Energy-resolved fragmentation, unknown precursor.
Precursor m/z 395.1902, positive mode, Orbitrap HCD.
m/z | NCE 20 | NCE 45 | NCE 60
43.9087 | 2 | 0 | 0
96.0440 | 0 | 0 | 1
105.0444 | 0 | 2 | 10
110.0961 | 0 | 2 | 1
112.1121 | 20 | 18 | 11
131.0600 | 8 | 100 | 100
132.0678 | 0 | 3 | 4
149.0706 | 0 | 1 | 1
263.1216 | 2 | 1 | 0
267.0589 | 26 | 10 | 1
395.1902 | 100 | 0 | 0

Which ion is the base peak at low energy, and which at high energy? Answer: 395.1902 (C22H27N4OS+) and 131.0600 (C8H7N2+), respectively.
ADDUCT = [M+H]+
FORMULA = C22H26N4OS
SMILES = CN1CCC(CNC(=O)c2ccccc2SCc2cn3ccccc3n2)CC1
